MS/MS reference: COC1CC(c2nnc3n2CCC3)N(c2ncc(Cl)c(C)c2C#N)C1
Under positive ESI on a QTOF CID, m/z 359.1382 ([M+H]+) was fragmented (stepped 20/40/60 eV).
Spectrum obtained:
peak|Product m/z|Abundance
1|110.0723|17
2|156.0688|4
3|176.0143|2
4|182.0723|3
5|183.0799|10
6|191.0379|9
7|218.0490|100
8|250.0749|47
9|359.1390|43
CCS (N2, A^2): 184.7
